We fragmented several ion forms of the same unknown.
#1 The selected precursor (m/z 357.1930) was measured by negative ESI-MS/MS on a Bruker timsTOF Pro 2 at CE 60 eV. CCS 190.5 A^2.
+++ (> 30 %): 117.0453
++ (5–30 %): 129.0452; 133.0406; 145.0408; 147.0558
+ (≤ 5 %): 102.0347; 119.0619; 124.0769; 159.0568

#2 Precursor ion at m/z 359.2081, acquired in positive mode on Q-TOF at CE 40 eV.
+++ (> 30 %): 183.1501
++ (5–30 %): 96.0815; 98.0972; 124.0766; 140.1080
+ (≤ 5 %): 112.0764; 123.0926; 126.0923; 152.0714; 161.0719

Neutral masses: 358.2003 from 357.1930 as [M-H]-; 358.2008 from 359.2081 as [M+H]+.
formula	C19H26N4O3
fragments	from the [M+H]+ precursor, 183.1501 C10H19N2O+, 140.1080 C8H14NO+, 124.0766 C7H10NO+, 98.0972 C6H12N+, 96.0815 C6H10N+
smiles	CCCNC(=O)C1CCCN(CC(=O)N2CC(=O)Nc3ccccc32)C1
name	1-[2-oxo-2-(3-oxo-1,2,3,4-tetrahydroquinoxalin-1-yl)ethyl]-N-propylpiperidine-3-carboxamide
